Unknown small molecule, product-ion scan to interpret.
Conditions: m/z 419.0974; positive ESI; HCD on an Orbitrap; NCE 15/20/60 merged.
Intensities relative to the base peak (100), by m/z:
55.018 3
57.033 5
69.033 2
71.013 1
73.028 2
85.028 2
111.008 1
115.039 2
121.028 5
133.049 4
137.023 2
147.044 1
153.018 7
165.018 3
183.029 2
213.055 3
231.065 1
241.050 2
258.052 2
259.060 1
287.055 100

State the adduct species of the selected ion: [M+H]+. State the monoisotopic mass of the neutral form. 418.0900. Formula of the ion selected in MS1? C20H19O10+. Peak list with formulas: 287.055 C15H11O6+, 165.018 C8H5O4+, 153.018 C7H5O4+, 133.049 C5H9O4+, 57.033 C3H5O+, 55.018 C3H3O+. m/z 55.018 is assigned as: C3H3O+. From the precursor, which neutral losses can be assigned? C5H8O4 (an anhydropentose) to 287.055. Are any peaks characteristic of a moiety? 153.018 = flavonoid A-ring RDA ion (1,3A+). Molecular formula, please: C20H18O10. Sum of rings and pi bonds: 12. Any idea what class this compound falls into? Phenylpropanoids and polyketides > Flavonoids > Flavonoid glycosides. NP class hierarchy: Shikimates and Phenylpropanoids; Flavonoids; Flavonols. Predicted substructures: phenol, alcohol, benzene ring. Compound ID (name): Juglanin. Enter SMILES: O=c1c(OC2OC(CO)C(O)C2O)c(-c2ccc(O)cc2)oc2cc(O)cc(O)c12.
